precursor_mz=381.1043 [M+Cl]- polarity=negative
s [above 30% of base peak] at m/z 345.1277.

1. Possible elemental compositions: C18H22N2O3S (-0.6 ppm), C16H24FO5P (+1.0 ppm), C15H26ClF3OS (+1.2 ppm), C16H16F2N6O (-1.3 ppm), C13H17F3N6O2 (-4.7 ppm); 39 CHNOPSFCl formulas within 5 ppm
2. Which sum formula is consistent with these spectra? C18H22N2O3S
3. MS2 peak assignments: 345.1277 C18H21N2O3S-
4. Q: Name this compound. 2-(2,5-dimethylphenylsulfonamido)-N-phenethylacetamide
5. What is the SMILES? Cc1ccc(C)c(S(=O)(=O)NCC(=O)NCCc2ccccc2)c1
6. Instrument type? Orbitrap ID-X
7. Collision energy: 15% (normalized)
